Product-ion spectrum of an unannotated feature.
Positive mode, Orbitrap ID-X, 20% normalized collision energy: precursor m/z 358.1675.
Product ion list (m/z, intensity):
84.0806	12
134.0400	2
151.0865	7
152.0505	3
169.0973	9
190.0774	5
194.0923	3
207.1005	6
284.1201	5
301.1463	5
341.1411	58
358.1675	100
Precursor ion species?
[M+H]+
Neutral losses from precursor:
H3N (ammonia) to 341.1411
Formula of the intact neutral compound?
C18H20FN5O2
What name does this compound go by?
Trelagliptin
Structure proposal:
Cn1c(=O)cc(N2CCCC(N)C2)n(Cc2cc(F)ccc2C#N)c1=O
